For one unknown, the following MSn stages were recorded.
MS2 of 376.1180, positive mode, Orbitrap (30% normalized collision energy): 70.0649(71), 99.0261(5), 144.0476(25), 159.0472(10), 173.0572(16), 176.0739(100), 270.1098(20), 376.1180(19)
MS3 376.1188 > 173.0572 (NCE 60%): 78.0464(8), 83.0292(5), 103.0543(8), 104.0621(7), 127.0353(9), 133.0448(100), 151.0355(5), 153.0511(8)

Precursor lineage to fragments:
C17H21F3NO3S+ -(C8H13NO3S)-> C9H8F3+
Name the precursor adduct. [M+H]+. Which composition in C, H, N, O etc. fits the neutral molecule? C17H20F3NO3S. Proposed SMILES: c1(CCC(=O)N2CCC(SCC(=O)OC)C2)ccc(C(F)(F)F)cc1.
